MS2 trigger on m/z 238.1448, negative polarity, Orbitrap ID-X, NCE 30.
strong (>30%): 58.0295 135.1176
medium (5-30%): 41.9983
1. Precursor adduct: [M-H]-
2. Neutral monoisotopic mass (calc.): 239.1521
3. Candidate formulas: C13H21NO3 (-0.3 ppm), C11H23F2NS (+0.6 ppm), C6H21N7OS (-3.1 ppm), C8H22ClN5O (+3.3 ppm), C7H22N5O2P (+4.0 ppm)
4. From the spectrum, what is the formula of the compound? C13H21NO3
5. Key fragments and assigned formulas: 135.1176 C10H15-, 58.0295 C2H4NO-, 41.9983 CNO-
6. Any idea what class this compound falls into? Amino acids, peptides, and analogues
7. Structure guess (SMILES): CCCC=CC=CCC(CC(=O)O)NC(C)=O
8. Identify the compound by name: (5E,7E)-3-acetamidoundeca-5,7-dienoic acid
